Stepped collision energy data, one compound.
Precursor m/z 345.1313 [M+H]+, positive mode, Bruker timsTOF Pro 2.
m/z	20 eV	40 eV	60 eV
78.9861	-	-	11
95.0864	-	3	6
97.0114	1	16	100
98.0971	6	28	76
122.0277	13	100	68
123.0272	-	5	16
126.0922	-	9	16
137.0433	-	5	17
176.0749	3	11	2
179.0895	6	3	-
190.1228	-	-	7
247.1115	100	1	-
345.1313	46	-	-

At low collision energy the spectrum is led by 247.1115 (C10H19N2O3S+); at high energy, 97.0114 (C5H5S+) takes over.
{"formula": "C15H24N2O3S2", "smiles": "CN(CC(=O)N1CCCCCC1Cc1cccs1)S(C)(=O)=O", "name": "N-methyl-N-(2-oxo-2-{2-[(thiophen-2-yl)methyl]azepan-1-yl}ethyl)methanesulfonamide"}
